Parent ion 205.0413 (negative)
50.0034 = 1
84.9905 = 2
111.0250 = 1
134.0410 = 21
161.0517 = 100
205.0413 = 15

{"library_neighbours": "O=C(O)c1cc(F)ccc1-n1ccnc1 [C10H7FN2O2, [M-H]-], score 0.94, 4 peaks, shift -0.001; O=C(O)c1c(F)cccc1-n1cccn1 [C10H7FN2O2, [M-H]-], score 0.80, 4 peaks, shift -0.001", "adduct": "[M-H]-", "formula": "C10H7FN2O2", "precursor_ion": "C10H6FN2O2-", "fragments": "161.0517 C9H6FN2-", "smiles": "n1(-c2ccc(F)cc2)cc(C(=O)O)cn1", "instrument": "Orbitrap ID-X", "collision_energy": "NCE 15"}
